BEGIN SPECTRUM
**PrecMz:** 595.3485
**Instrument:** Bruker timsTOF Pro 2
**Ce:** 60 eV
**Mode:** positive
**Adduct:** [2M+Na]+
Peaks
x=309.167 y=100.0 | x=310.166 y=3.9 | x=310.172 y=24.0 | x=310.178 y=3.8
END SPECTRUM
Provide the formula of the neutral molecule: C16H22N4O
Peak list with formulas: 309.167 C16H22N4NaO+
